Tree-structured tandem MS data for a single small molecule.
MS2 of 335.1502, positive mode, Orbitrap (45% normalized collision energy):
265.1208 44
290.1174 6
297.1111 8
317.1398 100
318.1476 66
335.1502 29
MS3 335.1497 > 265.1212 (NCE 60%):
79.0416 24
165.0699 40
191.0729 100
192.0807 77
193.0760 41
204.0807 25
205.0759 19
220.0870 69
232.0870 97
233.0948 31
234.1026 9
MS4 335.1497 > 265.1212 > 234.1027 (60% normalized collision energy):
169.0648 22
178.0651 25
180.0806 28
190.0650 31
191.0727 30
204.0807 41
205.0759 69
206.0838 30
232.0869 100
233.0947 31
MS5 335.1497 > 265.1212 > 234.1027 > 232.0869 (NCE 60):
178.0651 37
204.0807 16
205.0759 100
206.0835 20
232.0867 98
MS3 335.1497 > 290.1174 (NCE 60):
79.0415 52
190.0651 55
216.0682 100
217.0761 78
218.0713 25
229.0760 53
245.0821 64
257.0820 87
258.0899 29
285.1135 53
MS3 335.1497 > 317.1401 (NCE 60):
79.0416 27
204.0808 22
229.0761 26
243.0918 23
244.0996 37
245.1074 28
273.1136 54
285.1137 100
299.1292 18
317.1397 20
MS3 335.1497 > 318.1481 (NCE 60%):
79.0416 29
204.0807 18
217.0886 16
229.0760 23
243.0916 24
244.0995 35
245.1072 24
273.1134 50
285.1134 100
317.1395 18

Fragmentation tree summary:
C19H19N4O2+ -(H2O)-> C19H17N4O+
C19H19N4O2+ -(HO)-> C19H18N4O+
1. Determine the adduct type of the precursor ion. [M+H]+
2. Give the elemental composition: C19H18N4O2
3. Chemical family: Benzenoids > Indanes
4. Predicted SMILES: c1(-c2ccncc2)nn(CCO)cc1-c1ccc2c(c1)CCC2=NO
